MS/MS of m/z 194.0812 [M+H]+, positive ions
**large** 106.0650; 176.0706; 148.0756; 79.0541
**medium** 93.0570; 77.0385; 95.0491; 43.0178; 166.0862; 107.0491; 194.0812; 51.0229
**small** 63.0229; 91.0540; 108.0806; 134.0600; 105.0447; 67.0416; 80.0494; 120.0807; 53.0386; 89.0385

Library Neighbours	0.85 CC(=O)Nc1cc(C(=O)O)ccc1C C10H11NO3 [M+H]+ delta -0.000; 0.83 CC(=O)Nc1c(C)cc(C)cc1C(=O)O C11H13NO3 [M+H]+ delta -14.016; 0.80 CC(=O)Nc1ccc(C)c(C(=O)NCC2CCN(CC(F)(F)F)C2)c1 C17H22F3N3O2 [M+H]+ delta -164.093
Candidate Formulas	C10H11NO3 (+0.2 ppm), C8H13F2NS (+1.3 ppm), C5H12ClN5O (+4.6 ppm)
Formula	C10H11NO3
Fragments	176.0706 C10H10NO2+; 148.0756 C9H10NO+; 106.0650 C7H8N+; 95.0491 C6H7O+; 93.0570 C6H7N+; 79.0541 C6H7+; 77.0385 C6H5+; 43.0178 C2H3O+
Smiles	CC(=O)Nc1ccc(C)c(C(=O)O)c1
Name	5-acetamido-2-methylbenzoic acid
Instrument	Orbitrap ID-X, MSn scans merged into one pseudo-MS2
Collision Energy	stepped or merged NCE 15/20/40/60
